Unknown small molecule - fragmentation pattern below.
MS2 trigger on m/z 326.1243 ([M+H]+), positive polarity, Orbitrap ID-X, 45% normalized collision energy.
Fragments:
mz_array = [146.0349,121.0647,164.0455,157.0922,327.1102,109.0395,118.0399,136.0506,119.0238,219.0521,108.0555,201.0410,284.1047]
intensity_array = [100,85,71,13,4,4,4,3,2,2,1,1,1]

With [M+H]+ as the ion type, we get M = 326.1243 - 1.0073 = 325.1170.
Note: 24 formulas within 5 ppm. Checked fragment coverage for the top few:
C11H16ClN9O +1.2 ppm, 93%
C16H15N5O3 -1.4 ppm, 94%
C10H16N9O2P +1.7 ppm, 93%
C11H24ClN5S2 +2.6 ppm, 71%
C13H16FN5O4 -4.9 ppm, 94%
Coverage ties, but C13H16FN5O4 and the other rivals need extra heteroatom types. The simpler C16H15N5O3 is right (-1.4 ppm; RDBE 12).
Fragment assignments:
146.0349 C7H4N3O+, loss of C9H12N2O2
121.0647 C8H9O+, loss of C8H7N5O2; methoxybenzyl
118.0399 C6H4N3+, loss of C10H12N2O3
Likely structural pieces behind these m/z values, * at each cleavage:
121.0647 *Cc1ccc(OC)cc1
118.0399 *c1cnn2c(*)ccnc12
All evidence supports C16H15N5O3 with the connectivity c1cnc2c(C(N)=O)cnn2c1C(=O)NCc1ccc(OC)cc1.
